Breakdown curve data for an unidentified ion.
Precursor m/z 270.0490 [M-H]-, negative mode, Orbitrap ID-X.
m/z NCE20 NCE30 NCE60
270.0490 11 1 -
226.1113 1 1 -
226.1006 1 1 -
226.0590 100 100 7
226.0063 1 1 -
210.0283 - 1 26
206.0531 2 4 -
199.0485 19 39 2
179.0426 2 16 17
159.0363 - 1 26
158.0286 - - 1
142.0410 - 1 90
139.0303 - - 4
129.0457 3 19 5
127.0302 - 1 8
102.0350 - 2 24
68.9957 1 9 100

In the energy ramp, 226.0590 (C10H7F3N3-) starts as the base peak and 68.9957 (CF3-) ends as it.
Question: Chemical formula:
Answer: C11H8F3N3O2
Question: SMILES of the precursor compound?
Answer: c1(C(F)(F)F)nc(NCC(=O)O)c2ccccc2n1
Question: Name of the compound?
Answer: 2-{[2-(trifluoromethyl)quinazolin-4-yl]amino}acetic acid
